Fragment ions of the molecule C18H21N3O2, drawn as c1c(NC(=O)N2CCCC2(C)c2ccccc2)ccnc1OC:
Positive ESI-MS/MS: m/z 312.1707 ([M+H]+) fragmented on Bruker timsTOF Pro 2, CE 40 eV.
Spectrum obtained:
MZ,norm. int. (%)
91.055,7.4
93.045,9.2
105.071,4.5
110.048,5.5
117.071,20.8
119.025,8.9
125.072,53.6
130.078,6.5
143.086,4.9
145.102,54.4
146.098,27.7
151.051,100.0
CCS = 173.7
